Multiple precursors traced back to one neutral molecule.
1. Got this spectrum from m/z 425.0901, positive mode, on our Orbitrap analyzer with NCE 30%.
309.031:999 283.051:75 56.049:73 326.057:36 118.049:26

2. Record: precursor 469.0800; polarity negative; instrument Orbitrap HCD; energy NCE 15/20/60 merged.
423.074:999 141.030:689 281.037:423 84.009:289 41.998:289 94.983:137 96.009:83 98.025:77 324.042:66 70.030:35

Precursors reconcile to 424.0828 from 425.0901 as [M+H]+; 424.0818 from 469.0800 as [M+HCOO]-.
Formula	C18H15F3N4O3S
Fragments	from the [M+HCOO]- precursor, 423.074 C18H14F3N4O3S-, 98.025 C4H4NO2-, 96.009 C4H2NO2-, 84.009 C3H2NO2-, 41.998 CNO-
Smiles	Cc1nn(-c2cccc(C(F)(F)F)c2)c2sc(C(=O)NCC3CNC(=O)O3)cc12
